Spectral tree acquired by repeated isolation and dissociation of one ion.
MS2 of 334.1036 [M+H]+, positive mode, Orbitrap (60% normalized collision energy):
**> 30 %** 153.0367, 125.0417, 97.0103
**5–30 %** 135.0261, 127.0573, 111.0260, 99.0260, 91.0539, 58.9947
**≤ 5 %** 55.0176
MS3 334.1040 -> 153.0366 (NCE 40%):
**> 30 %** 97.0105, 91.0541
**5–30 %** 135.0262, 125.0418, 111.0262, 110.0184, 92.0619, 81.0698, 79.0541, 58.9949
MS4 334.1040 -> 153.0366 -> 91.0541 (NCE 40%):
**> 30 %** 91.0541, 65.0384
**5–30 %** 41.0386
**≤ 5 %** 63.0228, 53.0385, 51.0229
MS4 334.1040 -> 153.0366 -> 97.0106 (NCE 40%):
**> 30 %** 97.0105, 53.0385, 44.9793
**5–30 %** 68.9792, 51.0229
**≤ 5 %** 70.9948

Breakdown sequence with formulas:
C16H20N3OS2+ -(C8H11N3S)-> C8H9OS+ -(CH2OS)-> C7H7+
C16H20N3OS2+ -(C8H11N3S)-> C8H9OS+ -(C3H4O)-> C5H5S+
Assigned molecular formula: C16H19N3OS2. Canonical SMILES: CCc1c(C(=O)NNC(=S)NCc2ccccc2)csc1C. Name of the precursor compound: N-benzyl-2-[(4-ethyl-5-methyl-3-thienyl)carbonyl]hydrazinecarbothioamide.
